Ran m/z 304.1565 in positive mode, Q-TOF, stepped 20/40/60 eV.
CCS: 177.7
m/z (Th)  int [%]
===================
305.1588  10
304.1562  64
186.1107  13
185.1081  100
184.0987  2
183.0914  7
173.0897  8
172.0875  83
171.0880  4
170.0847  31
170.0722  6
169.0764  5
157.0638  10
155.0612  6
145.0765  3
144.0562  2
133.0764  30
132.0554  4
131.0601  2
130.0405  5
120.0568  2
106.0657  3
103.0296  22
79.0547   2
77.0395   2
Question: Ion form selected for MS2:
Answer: [M+H]+
Question: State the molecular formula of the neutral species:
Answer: C18H17N5
Question: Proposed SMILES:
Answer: Cc1ccc2[nH]c(C3CCCN3c3ccc(C#N)cn3)nc2c1
